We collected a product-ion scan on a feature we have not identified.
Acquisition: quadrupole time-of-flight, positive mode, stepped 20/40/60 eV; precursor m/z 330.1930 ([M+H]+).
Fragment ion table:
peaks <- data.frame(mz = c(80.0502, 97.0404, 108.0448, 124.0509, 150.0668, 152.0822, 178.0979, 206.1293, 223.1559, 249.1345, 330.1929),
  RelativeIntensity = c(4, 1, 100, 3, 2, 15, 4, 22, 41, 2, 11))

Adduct [M+H]+ -> M = 330.1930 - 1.0073 = 329.1857 Da
formula_candidates=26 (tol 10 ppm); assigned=C17H23N5O2; error=+1.7 ppm; rdbe=9
Fragments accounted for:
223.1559 C11H19N4O+, loss of C6H5NO
206.1293 C11H16N3O+, loss of C6H8N2O
178.0979 C9H12N3O+, loss of C8H12N2O
152.0822 C7H10N3O+, loss of C10H14N2O
124.0509 C5H6N3O+, loss of C12H18N2O
108.0448 C6H6NO+, loss of C11H18N4O
80.0502 C5H6N+, loss of C12H18N4O2
Taken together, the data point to CCn1ccnc(N2CCC(NC(=O)c3cc[nH]c3C)CC2)c1=O (C17H23N5O2).
